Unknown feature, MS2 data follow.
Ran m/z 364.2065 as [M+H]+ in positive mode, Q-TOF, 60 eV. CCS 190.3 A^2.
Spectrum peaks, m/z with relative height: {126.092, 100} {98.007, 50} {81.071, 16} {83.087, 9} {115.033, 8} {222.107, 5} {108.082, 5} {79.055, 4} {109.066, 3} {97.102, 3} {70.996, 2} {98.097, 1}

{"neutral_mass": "363.1980", "precursor_ion": "C19H30N3O2S+", "fragments": "222.107 C11H16N3S+, 126.092 C7H12NO+, 115.033 C4H7N2S+, 108.082 C7H10N+, 98.007 C4H4NS+, 83.087 C6H11+, 81.071 C6H9+, 79.055 C6H7+", "formula": "C19H29N3O2S", "groups": "amide, thiazole", "smiles": "O=C(CC1CCCCC1)NC1CCC(C(=O)NCc2cscn2)CC1"}
